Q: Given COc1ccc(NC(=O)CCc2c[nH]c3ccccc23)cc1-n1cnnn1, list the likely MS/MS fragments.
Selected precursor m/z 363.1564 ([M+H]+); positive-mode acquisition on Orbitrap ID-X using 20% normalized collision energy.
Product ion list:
+++, > 30 %: [130.0651]
++, 5–30 %: [133.0634 / 164.0818 / 172.0758 / 192.0880]
+, ≤ 5 %: [144.0808 / 206.0925]
